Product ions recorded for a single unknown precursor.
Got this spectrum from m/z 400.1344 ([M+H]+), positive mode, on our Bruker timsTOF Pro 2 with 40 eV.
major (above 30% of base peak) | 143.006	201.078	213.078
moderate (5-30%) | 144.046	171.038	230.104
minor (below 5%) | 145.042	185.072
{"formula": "C20H19ClFN5O", "smiles": "Cn1c(=O)c2ccccc2n2c(CNC(C)(C)c3cccc(Cl)c3F)nnc12"}
